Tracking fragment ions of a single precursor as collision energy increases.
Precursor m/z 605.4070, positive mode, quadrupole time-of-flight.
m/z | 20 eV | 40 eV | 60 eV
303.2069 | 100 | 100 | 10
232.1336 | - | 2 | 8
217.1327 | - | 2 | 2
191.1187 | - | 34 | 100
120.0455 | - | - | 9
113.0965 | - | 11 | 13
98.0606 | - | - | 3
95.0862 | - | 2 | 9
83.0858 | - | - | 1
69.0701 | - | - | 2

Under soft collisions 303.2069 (C18H27N2O2+) leads; under hard collisions 191.1187 (C11H15N2O+) leads.
adduct: [2M+H]+
fragments: 303.2069 C18H27N2O2+; 191.1187 C11H15N2O+; 113.0965 C7H13O+
formula: C18H26N2O2
smiles: CC(Nc1cccc(C(=O)N2CCCC2)c1)C1CCOCC1
